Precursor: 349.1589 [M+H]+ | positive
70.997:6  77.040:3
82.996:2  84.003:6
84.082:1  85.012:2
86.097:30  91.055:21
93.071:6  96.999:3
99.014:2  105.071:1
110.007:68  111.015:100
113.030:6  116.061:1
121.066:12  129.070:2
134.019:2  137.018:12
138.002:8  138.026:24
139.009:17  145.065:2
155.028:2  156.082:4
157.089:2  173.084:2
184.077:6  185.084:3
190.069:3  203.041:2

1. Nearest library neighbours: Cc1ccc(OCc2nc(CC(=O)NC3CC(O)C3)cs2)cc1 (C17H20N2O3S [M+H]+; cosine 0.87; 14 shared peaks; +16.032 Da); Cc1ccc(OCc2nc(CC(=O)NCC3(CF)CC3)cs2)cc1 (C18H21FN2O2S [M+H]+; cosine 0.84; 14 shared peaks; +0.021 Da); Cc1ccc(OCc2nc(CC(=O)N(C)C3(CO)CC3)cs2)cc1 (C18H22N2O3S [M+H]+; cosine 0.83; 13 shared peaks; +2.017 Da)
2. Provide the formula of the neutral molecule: C18H24N2O3S
3. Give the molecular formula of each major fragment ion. 138.026 C6H6N2S+; 111.015 C5H5NS+; 110.007 C5H4NS+; 91.055 C7H7+; 86.097 C5H12N+
4. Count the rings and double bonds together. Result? 8
5. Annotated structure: c1(CC(=O)NC(CC)C(C)O)csc(COc2ccc(C)cc2)n1
6. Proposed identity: N-(2-hydroxypentan-3-yl)-2-{2-[(4-methylphenoxy)methyl]-1,3-thiazol-4-yl}acetamide
7. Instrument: Bruker timsTOF Pro 2
8. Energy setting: 60 eV
9. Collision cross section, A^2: 190.3
